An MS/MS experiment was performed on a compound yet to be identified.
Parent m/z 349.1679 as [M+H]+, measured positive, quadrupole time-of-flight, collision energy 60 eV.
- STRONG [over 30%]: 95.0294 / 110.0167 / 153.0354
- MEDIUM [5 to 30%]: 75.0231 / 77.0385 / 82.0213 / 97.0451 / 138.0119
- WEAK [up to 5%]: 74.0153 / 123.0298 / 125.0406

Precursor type [M+H]+; M(neutral) = 349.1679 - 1.0073 = 348.1606 Da.
With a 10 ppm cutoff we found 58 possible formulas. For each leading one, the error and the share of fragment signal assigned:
C10H21FN10OS +0.5 ppm, 100%
C14H22F2N4O4 -0.8 ppm, 100%
C15H26FN2O4P -2.3 ppm, 100%
C17H21FN4O3 +2.5 ppm, 100%
C15H23F3N4S +3.1 ppm, 100%
Same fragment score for C17H21FN4O3 and C14H22F2N4O4; reported formula C17H21FN4O3 (error +2.5 ppm, RDBE 9).
Fragment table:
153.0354 C8H6FO2+, loss of C9H16N4O
125.0406 C7H6FO+, loss of C10H16N4O2
97.0451 C6H6F+, loss of C11H16N4O3
95.0294 C6H4F+, loss of C11H18N4O3
82.0213 C5H3F+, loss of C12H19N4O3
77.0385 C6H5+, loss of C11H17FN4O3; phenyl
75.0231 C6H3+, loss of C11H19FN4O3
Here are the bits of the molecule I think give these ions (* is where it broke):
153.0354 *C(=O)c1cc(F)ccc1OC
125.0406 *c1cc(F)ccc1OC
97.0451 *c1ccc(F)cc1*
95.0294 *c1ccc(F)cc1*
Compound: CCc1nc(CN2CCN(C(=O)c3cc(F)ccc3OC)CC2)no1; Formula: C17H21FN4O3
